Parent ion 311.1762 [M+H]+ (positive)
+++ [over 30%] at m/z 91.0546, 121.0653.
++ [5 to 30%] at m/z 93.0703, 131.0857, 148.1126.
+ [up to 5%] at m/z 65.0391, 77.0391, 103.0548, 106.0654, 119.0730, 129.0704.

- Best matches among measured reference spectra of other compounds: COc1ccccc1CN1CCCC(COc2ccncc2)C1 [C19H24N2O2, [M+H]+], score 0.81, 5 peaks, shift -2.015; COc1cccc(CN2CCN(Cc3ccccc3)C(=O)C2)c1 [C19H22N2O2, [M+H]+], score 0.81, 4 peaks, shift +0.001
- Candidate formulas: C19H22N2O2 (+2.6 ppm), C14H28FO4P (-6.5 ppm), C12H27FN4S2 (+9.0 ppm); 25 CHNOPSFCl formulas within 10 ppm
- Assigned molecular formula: C19H22N2O2
- Exercise: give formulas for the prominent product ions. 121.0653 C8H9O+, 93.0703 C7H9+, 91.0546 C7H7+
- Can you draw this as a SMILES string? C(=O)(NCc1ccccc1OC)NCC1(c2ccccc2)CC1
- MS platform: Bruker timsTOF Pro 2
- Which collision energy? 40 eV
- Collision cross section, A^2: 169.1
